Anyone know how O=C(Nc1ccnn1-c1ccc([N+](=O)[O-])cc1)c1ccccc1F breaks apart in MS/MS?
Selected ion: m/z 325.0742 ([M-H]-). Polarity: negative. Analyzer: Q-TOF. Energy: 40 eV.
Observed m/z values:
   ProductMz    rel. int.   annotation
     75.0239         0.40        C6H3-
     95.0299         1.00       C6H4F-
    138.0196         0.52
    162.0310         0.27
    183.0438         0.54
    186.0306         0.27    C9H4N3O2-
    202.0502         0.18
    229.0364         0.46   C10H5N4O3-
Ion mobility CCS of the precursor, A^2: 170.7
